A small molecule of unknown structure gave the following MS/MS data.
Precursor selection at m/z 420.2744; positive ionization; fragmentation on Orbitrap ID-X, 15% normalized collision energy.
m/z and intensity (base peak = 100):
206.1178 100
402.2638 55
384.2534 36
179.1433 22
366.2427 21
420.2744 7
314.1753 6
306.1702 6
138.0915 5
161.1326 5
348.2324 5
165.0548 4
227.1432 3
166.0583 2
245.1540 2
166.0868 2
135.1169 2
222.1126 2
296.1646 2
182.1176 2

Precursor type [M+H]+; M(neutral) = 420.2744 - 1.0073 = 419.2671 Da.
Neutral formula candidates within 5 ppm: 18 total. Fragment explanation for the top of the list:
C24H37NO5 -0.1 ppm, 74%
C22H39F2NO2S +0.4 ppm, 52%
C19H38ClN5O3 +1.9 ppm, 33%
C18H38N5O4P +2.3 ppm, 48%
Final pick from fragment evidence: C24H37NO5, at -0.1 ppm, RDBE 7.
Major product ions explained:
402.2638 C24H36NO4+, loss of water (H2O)
384.2534 C24H34NO3+, loss of two waters (H4O2)
366.2427 C24H32NO2+, loss of H6O3
314.1753 C19H24NO3+, loss of C5H14O2
306.1702 C17H24NO4+, loss of C7H14O
Compound: CC1=CC2C=C(C)C(C)C3C(CC(C)C)NC(=O)C23C(=O)CC(O)C(O)C(O)CC1; Formula: C24H37NO5
What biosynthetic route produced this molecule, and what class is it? Alkaloids; Pseudoalkaloids; Cytochalasan alkaloids
Most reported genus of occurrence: Aspergillus
